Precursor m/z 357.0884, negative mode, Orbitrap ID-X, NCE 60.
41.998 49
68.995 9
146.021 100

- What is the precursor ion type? [M-H]-
- Which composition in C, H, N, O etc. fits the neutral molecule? C16H17F3N2O2S
- Determine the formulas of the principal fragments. 68.995 CF3-; 41.998 CNO-
- Deduced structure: O=C(NCCC(CCO)c1cccs1)c1ccc(C(F)(F)F)nc1
